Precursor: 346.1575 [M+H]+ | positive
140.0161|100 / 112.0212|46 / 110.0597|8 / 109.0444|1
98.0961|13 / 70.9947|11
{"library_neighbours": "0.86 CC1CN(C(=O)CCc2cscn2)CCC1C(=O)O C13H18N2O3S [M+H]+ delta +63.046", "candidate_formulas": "C17H25ClFNO3 (-1.4 ppm), C18H23N3O2S (-2.5 ppm), C26H19N (-4.4 ppm); 30 CHNOPSFCl formulas within 5 ppm", "formula": "C18H23N3O2S", "precursor_ion": "C18H24N3O2S+", "rdbe": "9", "groups": "amide, pyridine, piperidine, thiazole", "smiles": "n1cccc(C)c1OCC1CCN(C(=O)c2sc(C)nc2C)CC1", "instrument": "Orbitrap ID-X", "collision_energy": "NCE 60"}
